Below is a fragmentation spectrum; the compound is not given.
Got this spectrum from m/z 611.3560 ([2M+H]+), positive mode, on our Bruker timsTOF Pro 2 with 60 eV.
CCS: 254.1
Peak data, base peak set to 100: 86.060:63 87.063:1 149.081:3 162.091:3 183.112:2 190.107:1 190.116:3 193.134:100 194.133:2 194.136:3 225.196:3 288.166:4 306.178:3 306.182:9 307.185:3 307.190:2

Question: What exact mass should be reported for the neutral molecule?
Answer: 305.1739
Question: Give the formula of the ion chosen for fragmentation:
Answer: C32H47N6O6+
Question: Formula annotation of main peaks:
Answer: 306.182 C16H24N3O3+; 193.134 C11H17N2O+; 162.091 C10H12NO+; 86.060 C4H8NO+
Question: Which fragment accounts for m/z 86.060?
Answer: C4H8NO+
Question: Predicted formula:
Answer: C16H23N3O3
Question: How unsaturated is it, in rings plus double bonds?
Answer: 7
Question: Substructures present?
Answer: amide; alcohol; methoxy; secondary amine; aniline nitrogen; benzene ring; piperazine
Question: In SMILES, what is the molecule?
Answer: COc1ccccc1N1CCN(C(=O)C2CC(O)CN2)CC1
